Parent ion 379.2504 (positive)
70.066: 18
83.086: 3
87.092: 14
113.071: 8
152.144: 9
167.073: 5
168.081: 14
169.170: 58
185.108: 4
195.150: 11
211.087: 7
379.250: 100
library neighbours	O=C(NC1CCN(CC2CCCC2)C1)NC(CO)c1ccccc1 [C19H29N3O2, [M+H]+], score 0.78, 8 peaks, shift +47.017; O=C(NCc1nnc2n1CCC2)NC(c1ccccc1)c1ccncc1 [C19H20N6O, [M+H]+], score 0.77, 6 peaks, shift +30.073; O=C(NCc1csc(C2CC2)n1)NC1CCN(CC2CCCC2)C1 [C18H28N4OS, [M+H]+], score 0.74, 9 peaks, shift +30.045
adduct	[M+H]+
neutral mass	378.2420
candidate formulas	C13H31FN10S (-1.8 ppm), C23H30N4O (+3.1 ppm), C19H35FO6 (+3.6 ppm); 29 CHNOPSFCl formulas within 10 ppm
formula	C23H30N4O
fragments	211.087 C13H11N2O+, 195.150 C11H19N2O+, 169.170 C10H21N2+, 168.081 C12H10N+, 152.144 C10H18N+, 113.071 C5H9N2O+, 87.092 C4H11N2+, 70.066 C4H8N+
diagnostic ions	70.066 = pyrrolinium (proline/pyrrolidine immonium)
rdbe	11
groups	tertiary amine, urea, benzene ring, pyridine, pyrrolidine
smiles	n1cccc(-c2cccc(CNC(=O)NC3CCN(C4CCCCC4)C3)c2)c1
instrument	Bruker timsTOF Pro 2
collision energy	stepped 20/40/60 eV
ccs	194.4
